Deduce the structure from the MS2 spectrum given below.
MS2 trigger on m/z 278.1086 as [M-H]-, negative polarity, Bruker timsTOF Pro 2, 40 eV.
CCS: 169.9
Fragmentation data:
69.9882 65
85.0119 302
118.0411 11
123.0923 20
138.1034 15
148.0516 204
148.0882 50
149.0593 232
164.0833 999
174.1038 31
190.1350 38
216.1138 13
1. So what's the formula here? C12H17N5OS
2. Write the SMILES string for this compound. CCc1nnsc1C(=O)Nc1cc(C(C)(C)C)n[nH]1
